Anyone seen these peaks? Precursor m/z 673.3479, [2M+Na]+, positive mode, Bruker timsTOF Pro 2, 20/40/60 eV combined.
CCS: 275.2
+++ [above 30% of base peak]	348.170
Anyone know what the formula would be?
C19H23N3O2
